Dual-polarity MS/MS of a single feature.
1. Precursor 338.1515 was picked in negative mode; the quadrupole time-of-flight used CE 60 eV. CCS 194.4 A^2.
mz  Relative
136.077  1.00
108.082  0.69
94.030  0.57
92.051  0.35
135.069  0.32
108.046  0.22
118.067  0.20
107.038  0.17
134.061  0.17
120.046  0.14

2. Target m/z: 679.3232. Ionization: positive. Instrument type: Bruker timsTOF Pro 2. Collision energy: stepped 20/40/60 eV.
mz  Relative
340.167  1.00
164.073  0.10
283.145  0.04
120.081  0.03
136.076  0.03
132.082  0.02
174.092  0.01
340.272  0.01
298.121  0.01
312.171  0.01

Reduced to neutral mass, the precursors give 339.1588 from 338.1515 as [M-H]-, 339.1580 from 679.3232 as [2M+H]+.
Based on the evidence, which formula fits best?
C19H21N3O3
Product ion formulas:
from the [M-H]- precursor, 136.077 C8H10NO-, 135.069 C8H9NO-, 108.082 C7H10N-, 94.030 C5H4NO-, 92.051 C6H6N-
Structure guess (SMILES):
CC(C)c1cc(C(=O)N2CCN(c3ccccc3)C(=O)C2)cc(O)n1
What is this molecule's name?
4-[2-hydroxy-6-(propan-2-yl)pyridine-4-carbonyl]-1-phenylpiperazin-2-one
